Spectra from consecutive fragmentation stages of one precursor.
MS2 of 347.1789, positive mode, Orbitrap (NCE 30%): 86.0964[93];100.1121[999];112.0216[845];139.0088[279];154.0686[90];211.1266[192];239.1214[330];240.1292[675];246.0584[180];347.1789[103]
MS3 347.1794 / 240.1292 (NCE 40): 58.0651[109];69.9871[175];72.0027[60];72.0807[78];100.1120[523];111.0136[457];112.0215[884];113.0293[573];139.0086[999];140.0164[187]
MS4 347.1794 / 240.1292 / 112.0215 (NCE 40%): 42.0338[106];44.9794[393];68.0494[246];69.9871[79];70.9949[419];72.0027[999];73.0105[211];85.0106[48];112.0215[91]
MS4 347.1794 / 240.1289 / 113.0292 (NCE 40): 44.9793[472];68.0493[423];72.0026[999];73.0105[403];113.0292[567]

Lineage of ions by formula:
C19H27N2O2S+, minus C7H7O gives C12H20N2OS+, minus C7H14NO gives C5H6NS+
C19H27N2O2S+, minus C7H7O gives C12H20N2OS+, minus C7H13NO gives C5H7NS+
{"adduct": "[M+H]+", "formula": "C19H26N2O2S", "smiles": "c1(COc2ccc(C)cc2)nc(C)c(C(=O)N(CCC)CCC)s1"}
